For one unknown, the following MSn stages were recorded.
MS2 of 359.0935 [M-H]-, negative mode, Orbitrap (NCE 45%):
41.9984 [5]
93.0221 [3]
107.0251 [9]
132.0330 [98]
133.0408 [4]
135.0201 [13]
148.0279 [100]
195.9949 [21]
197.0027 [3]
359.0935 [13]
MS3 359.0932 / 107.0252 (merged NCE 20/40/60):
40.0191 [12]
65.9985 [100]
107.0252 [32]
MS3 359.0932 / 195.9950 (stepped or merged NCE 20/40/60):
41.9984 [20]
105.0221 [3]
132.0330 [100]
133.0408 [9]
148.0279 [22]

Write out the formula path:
C15H15N6O3S-, minus C8H11N4 gives C7H4N2O3S-
Q: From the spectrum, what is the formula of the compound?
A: C15H16N6O3S
Q: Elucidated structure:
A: O=c1[nH]c2ccc(S(=O)(=O)N3CCN(c4cccnn4)CC3)cc2[nH]1
